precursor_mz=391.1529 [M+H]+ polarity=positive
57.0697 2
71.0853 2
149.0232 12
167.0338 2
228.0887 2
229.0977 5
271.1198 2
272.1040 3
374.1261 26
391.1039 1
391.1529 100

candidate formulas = C17H25ClF2N4S (-0.1 ppm), C14H20F2N6O5 (-1.8 ppm), C20H18N6O3 (+4.1 ppm); 69 CHNOPSFCl formulas within 5 ppm
formula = C20H18N6O3
fragments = 374.1261 C20H16N5O3+
rdbe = 15
name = BAY 61-3606
smiles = COc1ccc(-c2cc3nccn3c(Nc3ncccc3C(N)=O)n2)cc1OC
instrument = Orbitrap ID-X
collision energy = NCE 20
